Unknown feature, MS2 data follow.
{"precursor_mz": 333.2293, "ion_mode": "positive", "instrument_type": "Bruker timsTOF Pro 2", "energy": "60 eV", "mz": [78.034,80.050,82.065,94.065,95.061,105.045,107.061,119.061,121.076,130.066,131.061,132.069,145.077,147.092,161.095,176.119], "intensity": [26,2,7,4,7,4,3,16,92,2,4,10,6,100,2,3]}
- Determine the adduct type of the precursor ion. [M+H]+
- Determine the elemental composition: C18H28N4O2
- Give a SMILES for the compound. CC1(NC(=O)CCN2CCN(c3ccccn3)CC2)CCOCC1
- Compound: N-(4-methyloxan-4-yl)-3-[4-(pyridin-2-yl)piperazin-1-yl]propanamide
